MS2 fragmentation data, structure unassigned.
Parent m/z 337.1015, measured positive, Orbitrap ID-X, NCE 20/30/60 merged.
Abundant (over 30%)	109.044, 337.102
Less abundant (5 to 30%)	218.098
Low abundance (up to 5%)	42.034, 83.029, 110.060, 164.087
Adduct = [M+H]+
Formula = C16H17FN2O3S
Smiles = Cc1cc(OC2CN(S(=O)(=O)Cc3ccc(F)cc3)C2)ccn1
Name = 4-({1-[(4-fluorophenyl)methanesulfonyl]azetidin-3-yl}oxy)-2-methylpyridine
